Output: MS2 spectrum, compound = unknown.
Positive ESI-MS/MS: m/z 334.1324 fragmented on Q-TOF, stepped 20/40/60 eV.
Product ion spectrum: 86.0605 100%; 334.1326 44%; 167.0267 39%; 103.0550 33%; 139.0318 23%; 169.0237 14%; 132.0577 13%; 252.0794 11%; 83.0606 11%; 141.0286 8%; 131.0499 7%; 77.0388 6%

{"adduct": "[M+H]+", "formula": "C17H20ClN3O2", "smiles": "Cc1nccn1CCCC(=O)NC1CCOc2c(Cl)cccc21"}
